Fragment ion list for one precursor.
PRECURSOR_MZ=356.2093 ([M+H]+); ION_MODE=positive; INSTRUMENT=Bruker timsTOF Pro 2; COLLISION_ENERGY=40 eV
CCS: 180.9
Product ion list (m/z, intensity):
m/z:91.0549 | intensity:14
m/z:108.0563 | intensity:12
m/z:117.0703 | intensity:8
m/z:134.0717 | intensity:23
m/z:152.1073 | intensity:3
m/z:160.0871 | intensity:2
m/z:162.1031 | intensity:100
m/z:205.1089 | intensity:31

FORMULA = C19H25N5O2
GROUPS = alcohol; urea; benzene ring; piperidine; pyrimidine
SMILES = c1cnc(N2CCCC(NC(=O)NC(CO)Cc3ccccc3)C2)nc1
NAME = 3-(1-hydroxy-3-phenylpropan-2-yl)-1-[1-(pyrimidin-2-yl)piperidin-3-yl]urea
